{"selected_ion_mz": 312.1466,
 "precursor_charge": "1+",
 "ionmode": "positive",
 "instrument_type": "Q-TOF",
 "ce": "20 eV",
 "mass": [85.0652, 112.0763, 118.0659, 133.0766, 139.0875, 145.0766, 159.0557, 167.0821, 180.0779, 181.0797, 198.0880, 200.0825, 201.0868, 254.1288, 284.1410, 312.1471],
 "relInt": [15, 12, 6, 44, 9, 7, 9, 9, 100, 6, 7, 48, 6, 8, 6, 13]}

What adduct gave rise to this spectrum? [M+H]+. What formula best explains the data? C16H17N5O2. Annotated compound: 5-{1-[(3-methyloxetan-3-yl)methyl]-1H-1,2,3-triazol-4-yl}-3-(4-methylphenyl)-1,2,4-oxadiazole. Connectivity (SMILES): Cc1ccc(-c2noc(-c3cn(CC4(C)COC4)nn3)n2)cc1.
